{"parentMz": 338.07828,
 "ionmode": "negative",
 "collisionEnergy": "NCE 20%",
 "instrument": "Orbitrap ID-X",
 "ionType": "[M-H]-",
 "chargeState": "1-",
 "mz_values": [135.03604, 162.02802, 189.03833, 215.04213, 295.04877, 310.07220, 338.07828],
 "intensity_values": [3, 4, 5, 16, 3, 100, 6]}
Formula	C13H9F4N7
Fragments	162.02802 C5H3F3N3-
Smiles	c1(F)ccc(-n2nnnc2-c2cnc(NC)nc2C(F)(F)F)cc1
Name	N-[5-[1-(4-fluorophenyl)-1H-tetraazol-5-yl]-4-(trifluoromethyl)-2-pyrimidinyl]-N-methylamine
